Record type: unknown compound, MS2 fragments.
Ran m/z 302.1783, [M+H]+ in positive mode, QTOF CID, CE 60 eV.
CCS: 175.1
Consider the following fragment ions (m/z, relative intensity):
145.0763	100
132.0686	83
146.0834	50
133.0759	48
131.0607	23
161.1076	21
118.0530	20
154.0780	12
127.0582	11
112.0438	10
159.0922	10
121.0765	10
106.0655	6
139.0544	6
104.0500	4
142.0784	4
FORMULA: C16H20FN5
SMILES: CCc1ncnc(N2CCC(c3nccc(C)n3)CC2)c1F
